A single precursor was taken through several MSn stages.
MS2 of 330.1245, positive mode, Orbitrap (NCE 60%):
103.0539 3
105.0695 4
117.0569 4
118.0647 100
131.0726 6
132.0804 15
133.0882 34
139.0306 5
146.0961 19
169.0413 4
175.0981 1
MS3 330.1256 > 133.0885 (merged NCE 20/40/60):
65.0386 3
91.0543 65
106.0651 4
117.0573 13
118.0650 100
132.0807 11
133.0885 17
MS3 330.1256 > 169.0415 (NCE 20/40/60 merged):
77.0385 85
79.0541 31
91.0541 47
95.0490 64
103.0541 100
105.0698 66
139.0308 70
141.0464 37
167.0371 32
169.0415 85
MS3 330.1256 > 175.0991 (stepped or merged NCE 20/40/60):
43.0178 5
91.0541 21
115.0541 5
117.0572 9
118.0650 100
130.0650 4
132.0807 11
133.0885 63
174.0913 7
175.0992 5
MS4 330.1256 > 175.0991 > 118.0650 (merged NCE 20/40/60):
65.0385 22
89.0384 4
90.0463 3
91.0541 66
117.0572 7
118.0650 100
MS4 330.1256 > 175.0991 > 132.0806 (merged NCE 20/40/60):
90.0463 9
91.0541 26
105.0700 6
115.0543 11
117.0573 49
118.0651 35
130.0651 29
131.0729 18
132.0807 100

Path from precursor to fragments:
C19H21ClNO2+ -(C10H10ClO2)-> C9H11N+
C19H21ClNO2+ -(C10H11NO)-> C9H10ClO+
C19H21ClNO2+ -(C8H8ClO)-> C11H13NO+ -(C3H5O)-> C8H8N+
C19H21ClNO2+ -(C8H8ClO)-> C11H13NO+ -(C2H3O)-> C9H10N+
Adduct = [M+H]+
Formula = C19H20ClNO2
Smiles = Cc1cc(OCC(=O)N2c3ccccc3CC2C)cc(C)c1Cl
